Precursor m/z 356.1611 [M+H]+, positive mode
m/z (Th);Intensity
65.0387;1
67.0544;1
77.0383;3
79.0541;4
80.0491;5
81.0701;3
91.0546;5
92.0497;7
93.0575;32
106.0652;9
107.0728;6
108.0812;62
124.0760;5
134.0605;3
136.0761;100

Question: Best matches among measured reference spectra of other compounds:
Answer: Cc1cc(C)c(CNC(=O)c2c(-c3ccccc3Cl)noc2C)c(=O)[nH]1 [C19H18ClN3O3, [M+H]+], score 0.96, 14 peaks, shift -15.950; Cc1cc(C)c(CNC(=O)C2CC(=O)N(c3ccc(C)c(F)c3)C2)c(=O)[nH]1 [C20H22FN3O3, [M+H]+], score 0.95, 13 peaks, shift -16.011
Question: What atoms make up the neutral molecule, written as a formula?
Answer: C19H21N3O4
Question: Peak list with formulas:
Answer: 136.0761 C8H10NO+, 108.0812 C7H10N+, 106.0652 C7H8N+, 93.0575 C6H7N+, 92.0497 C6H6N+
Question: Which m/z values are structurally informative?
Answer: 77.0383 = phenyl
Question: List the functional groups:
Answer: amide, benzene ring, pyridine
Question: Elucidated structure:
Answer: c1cccc2c1OC(C(=O)NCc1c(C)cc(C)[nH]c1=O)CN2C(C)=O
Question: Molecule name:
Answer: 4-acetyl-N-[(4,6-dimethyl-2-oxo-1,2-dihydropyridin-3-yl)methyl]-3,4-dihydro-2H-1,4-benzoxazine-2-carboxamide
Question: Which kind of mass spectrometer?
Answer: Bruker timsTOF Pro 2
Question: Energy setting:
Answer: 60 eV
Question: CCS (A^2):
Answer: 169.7
